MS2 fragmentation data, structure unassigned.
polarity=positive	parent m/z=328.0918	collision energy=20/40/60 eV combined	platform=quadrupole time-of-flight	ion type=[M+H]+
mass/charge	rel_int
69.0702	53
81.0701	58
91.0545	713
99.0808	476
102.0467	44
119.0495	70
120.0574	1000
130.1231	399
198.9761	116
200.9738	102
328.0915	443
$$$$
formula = C15H22BrNO2
groups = alcohol, tertiary amine, benzene ring, aryl bromide
smiles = CN(CC1CCOCC1)C(CO)c1cccc(Br)c1
name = 2-(3-bromophenyl)-2-{methyl[(oxan-4-yl)methyl]amino}ethan-1-ol
